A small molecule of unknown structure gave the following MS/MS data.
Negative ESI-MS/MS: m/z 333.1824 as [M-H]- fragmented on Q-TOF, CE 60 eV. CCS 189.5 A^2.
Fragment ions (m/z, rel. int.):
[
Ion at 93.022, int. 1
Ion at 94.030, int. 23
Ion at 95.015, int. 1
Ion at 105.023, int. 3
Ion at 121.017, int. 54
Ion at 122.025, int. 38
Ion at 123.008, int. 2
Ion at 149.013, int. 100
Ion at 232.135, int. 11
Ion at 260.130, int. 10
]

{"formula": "C18H26N2O4", "name": "2-{2-methoxy-5-[2-(3-methylcyclohexyl)acetamido]phenoxy}acetamide", "smiles": "COc1ccc(NC(=O)CC2CCCC(C)C2)cc1OCC(N)=O"}
